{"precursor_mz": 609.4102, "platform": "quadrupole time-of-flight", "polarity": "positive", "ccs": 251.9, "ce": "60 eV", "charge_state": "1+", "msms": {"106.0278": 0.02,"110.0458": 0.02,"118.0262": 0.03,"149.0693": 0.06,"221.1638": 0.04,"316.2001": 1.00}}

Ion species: [2M+Na]+. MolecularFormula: C16H27N3O2. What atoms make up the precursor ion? C32H54N6NaO4+. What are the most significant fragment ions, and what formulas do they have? 316.2001 C16H27N3NaO2+; 149.0693 C6H10N2NaO+. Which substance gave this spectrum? 1-(cyclooctylmethyl)-3-methyl-3-[(5-methyl-1,2-oxazol-3-yl)methyl]urea. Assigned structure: Cc1cc(CN(C)C(=O)NCC2CCCCCCC2)no1.
